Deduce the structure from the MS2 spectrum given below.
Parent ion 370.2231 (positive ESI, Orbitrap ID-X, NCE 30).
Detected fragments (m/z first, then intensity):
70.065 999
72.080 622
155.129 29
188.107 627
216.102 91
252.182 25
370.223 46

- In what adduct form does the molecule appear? [M+H]+
- Anyone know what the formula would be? C20H27N5O2
- Report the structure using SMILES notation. CN(C)CCn1ccc(NC(=O)C2CCCN2C(=O)Cc2ccccc2)n1
